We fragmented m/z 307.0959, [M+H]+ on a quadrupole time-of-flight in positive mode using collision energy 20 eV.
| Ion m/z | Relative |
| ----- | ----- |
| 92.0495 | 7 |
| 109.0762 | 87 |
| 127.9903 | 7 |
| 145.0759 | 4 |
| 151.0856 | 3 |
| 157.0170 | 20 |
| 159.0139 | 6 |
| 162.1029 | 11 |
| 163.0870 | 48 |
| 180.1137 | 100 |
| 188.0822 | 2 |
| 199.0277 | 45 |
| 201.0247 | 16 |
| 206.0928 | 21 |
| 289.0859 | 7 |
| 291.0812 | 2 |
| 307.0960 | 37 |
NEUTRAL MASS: 306.0884
FORMULA: C14H15ClN4O2
SMILES: O=C(CCNC(=O)c1cc(Cl)c[nH]1)NCc1ccccn1
NAME: 3-[(4-chloro-1H-pyrrol-2-yl)formamido]-N-[(pyridin-2-yl)methyl]propanamide
